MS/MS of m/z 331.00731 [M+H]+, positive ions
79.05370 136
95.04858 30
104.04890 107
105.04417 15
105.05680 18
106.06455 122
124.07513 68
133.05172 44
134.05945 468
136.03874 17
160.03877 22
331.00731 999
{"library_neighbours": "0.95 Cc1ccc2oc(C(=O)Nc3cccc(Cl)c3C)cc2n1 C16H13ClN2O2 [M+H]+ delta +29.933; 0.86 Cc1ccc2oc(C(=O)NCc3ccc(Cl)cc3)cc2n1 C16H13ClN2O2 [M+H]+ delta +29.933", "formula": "C15H11BrN2O2", "fragments": "134.05945 C8H8NO+; 133.05172 C8H7NO+; 106.06455 C7H8N+; 104.04890 C7H6N+; 79.05370 C6H7+", "smiles": "Cc1ccc2oc(C(=O)Nc3cccc(Br)c3)cc2n1", "instrument": "Orbitrap ID-X", "collision_energy": "NCE 20/60 merged"}
